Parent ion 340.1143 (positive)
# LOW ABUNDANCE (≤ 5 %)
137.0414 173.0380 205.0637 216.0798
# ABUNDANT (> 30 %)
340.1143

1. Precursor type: [M+H]+
2. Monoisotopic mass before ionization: 339.1075
3. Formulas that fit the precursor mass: C11H17F3N5O2P (-0.5 ppm), C10H22ClN7S2 (+1.1 ppm), C15H21N3O2S2 (-1.5 ppm), C10H21F4N3OS2 (+2.4 ppm), C23H14FNO (+3.2 ppm); 36 CHNOPSFCl formulas within 5 ppm
4. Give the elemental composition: C15H21N3O2S2
5. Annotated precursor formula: C15H22N3O2S2+
6. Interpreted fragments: 137.0414 C8H9S+
7. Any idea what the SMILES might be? CC(C)c1nc(S(=O)(=O)N2CCC(c3ccsc3)C2)cn1C
8. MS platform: Orbitrap ID-X
9. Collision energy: 20% (normalized)
